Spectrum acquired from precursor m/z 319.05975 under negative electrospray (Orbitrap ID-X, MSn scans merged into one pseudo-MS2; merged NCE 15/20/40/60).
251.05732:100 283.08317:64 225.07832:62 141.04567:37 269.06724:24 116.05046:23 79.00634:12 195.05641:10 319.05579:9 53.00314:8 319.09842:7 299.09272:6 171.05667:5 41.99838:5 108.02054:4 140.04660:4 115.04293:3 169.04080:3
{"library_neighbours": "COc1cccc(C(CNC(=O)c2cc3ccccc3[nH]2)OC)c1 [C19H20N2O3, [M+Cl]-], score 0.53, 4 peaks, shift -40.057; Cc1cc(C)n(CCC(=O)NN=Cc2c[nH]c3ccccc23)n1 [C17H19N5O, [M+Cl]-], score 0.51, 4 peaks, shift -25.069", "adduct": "[M+Cl]-", "formula": "C14H12N4O3", "precursor_ion": "C14H12ClN4O3-", "neutral_losses": "ClH (hydrogen chloride) to 283.08317", "smiles": "COC(=O)c1[nH]ncc1NC(=O)c1ccc2cc[nH]c2c1"}
